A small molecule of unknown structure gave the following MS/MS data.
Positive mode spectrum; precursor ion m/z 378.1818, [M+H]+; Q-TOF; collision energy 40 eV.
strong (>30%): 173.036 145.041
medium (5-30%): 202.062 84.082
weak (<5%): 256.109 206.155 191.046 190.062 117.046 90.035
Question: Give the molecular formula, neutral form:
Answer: C22H23N3O3
Question: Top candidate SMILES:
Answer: Cc1ccc(OC2CCN(C(=O)c3n[nH]c4ccccc4c3=O)CC2)cc1C
